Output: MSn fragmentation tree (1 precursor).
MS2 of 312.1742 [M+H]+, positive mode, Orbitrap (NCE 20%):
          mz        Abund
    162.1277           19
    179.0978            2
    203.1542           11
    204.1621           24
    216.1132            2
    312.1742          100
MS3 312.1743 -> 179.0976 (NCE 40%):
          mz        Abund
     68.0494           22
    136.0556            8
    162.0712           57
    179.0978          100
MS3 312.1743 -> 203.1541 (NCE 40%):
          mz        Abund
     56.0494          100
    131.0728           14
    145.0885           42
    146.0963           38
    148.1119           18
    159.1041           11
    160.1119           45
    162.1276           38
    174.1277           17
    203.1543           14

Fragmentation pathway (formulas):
C15H26N3O2S+ -(C2H7NO2S)-> C13H19N2+
Formula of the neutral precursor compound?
C15H25N3O2S
Any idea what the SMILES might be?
CN(C)S(=O)(=O)N1CCN(c2c(C)cc(C)cc2C)CC1
